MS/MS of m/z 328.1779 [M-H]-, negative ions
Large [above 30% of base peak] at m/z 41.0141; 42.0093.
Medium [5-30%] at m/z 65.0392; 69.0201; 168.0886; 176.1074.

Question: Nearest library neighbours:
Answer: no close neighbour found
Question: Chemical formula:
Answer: C17H23N5O2
Question: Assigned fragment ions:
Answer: 176.1074 C11H14NO-; 168.0886 C6H10N5O-; 69.0201 CHN4-; 65.0392 C5H5-
Question: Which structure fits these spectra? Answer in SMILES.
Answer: CCC(CC(=O)N1CCC(O)(c2nn[nH]n2)CC1)c1ccccc1
Question: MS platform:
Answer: Orbitrap ID-X
Question: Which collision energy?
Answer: 45% (normalized)
